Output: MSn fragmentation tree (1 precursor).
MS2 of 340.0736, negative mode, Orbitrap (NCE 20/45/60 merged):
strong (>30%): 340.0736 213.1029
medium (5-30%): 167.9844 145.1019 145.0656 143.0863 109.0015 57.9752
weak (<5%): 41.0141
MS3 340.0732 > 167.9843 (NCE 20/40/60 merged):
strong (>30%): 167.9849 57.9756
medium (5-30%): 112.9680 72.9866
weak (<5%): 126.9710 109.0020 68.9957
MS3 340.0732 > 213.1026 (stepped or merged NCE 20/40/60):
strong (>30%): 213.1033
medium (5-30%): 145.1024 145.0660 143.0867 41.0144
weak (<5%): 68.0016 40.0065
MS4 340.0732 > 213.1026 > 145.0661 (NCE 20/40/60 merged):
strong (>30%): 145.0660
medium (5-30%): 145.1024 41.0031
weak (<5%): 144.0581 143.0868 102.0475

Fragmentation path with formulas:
C15H13F3N3OS- -(C12H12O)-> C3HF3N3S-
Give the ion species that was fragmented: [M-H]-. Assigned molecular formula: C15H14F3N3OS. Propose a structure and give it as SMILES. Cc1cc(C)cc(C2(C(=O)Nc3nnc(C(F)(F)F)s3)CC2)c1.
